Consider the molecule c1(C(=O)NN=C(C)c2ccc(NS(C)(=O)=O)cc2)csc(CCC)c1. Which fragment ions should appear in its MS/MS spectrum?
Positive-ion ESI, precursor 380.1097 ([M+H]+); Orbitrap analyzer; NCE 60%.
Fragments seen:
Big peaks [above 30% of base peak]:
132.0682
Mid-size peaks [5-30%]:
91.0416, 109.0522, 153.0369
Small peaks [below 5%]:
211.0538
